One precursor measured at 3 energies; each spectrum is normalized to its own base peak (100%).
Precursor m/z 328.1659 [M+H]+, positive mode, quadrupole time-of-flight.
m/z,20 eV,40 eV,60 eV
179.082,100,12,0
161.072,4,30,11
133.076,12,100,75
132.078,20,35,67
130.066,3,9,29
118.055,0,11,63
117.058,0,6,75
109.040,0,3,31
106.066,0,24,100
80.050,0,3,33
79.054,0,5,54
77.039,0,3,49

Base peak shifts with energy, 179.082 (C9H11N2O2+) first, then 106.066 (C7H8N+) at the top of the ramp.
Fragments: 179.082 C9H11N2O2+, 161.072 C9H9N2O+, 133.076 C8H9N2+, 130.066 C9H8N+, 117.058 C8H7N+, 109.040 C5H5N2O+, 106.066 C7H8N+, 79.054 C6H7+
Formula: C18H21N3O3
Smiles: O=C(c1c[nH]nc1C1CCOCC1)N1CC(CO)c2ccccc21
